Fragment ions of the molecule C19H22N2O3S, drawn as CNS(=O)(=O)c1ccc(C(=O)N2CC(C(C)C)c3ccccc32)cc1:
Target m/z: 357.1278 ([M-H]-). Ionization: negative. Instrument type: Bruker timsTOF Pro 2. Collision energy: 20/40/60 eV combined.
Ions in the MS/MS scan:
Product m/z  RelativeIntensity
116.051  13
134.061  2
144.082  8
158.098  24
160.113  67
293.167  56
357.128  100
